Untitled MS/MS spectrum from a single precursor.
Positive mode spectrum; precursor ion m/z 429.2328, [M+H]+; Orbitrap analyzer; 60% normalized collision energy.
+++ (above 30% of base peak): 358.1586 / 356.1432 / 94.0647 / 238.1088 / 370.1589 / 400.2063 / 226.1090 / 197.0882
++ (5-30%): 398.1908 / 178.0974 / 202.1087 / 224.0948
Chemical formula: C21H26F2N8. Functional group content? secondary amine, aniline nitrogen, pyridine, pyrrolidine, pyrazole, pyrimidine. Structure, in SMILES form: c1c(Nc2cc(C3CCNC3)nc(N3CCC(F)(F)C3)n2)ncc2cnn(C(C)C)c12.
